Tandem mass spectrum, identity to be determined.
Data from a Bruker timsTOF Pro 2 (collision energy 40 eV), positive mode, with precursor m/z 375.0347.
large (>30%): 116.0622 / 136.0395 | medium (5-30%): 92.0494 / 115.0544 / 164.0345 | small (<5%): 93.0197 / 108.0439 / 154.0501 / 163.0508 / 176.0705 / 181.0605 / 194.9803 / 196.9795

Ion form [M+H]+; neutral M computed as 375.0347 - 1.0073 = 374.0274.
Allowing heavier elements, C17H15BrN2O3 fits at +2.2 ppm (RDBE 11).
Observed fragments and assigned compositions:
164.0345 C8H6NO3+, loss of C9H10BrN
136.0395 C7H6NO2+, loss of C10H10BrNO
116.0622 C9H8+, loss of C8H8BrN2O3
115.0544 C9H7+, loss of C8H9BrN2O3
92.0494 C6H6N+, loss of C11H10BrNO3
Substructures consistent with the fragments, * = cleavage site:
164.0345 *C(=O)c1ccc(C(=O)OC)cn1
136.0395 *c1ccc(C(=O)OC)cn1
116.0622 *c1ccc(C2(*)CC2)cc1
115.0544 *c1ccc(C2(*)CC2)cc1
Compound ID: methyl 6-{[1-(4-bromophenyl)cyclopropyl]carbamoyl}pyridine-3-carboxylate; molecular formula C17H15BrN2O3; SMILES c1nc(C(=O)NC2(c3ccc(Br)cc3)CC2)ccc1C(=O)OC
